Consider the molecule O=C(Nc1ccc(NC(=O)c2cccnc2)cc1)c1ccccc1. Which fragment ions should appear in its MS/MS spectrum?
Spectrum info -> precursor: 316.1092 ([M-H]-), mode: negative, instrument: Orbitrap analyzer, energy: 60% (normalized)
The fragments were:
m/z	Height	Ion
237.066	1000	C14H9N2O2-
159.019	755	C8H3N2O2-
194.060	302	C13H8NO-
41.998	292	CNO-
211.074	193	C12H9N3O-
133.040	168	C7H5N2O-
210.079	84	C13H10N2O-
238.061	80	C13H8N3O2-
195.055	75	C12H7N2O-
78.034	47	C5H4N-
103.029	44	C6H3N2-
209.071	36	C13H9N2O-
